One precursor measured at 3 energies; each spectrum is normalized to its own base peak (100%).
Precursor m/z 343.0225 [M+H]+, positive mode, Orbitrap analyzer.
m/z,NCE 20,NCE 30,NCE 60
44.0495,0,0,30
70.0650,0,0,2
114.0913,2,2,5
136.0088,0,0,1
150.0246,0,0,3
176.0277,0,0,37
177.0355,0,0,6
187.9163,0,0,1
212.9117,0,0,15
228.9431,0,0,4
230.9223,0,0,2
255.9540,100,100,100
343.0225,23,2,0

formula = C12H15BrN4OS
smiles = Brc1cc2ncnc(NCCN3CCOCC3)c2s1
